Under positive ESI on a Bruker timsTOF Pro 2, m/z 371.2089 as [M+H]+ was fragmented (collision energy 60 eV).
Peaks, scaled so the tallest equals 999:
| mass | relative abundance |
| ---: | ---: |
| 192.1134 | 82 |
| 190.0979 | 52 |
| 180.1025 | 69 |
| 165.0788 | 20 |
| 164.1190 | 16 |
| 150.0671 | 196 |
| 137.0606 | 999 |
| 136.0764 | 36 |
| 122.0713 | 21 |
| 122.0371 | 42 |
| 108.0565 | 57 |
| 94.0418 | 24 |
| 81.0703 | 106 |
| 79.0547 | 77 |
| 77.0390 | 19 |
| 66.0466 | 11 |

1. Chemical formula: C20H26N4O3
2. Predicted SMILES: CCc1oc(C(=O)N2CCOC(c3ccnc(N4CCCC4)n3)C2)cc1C
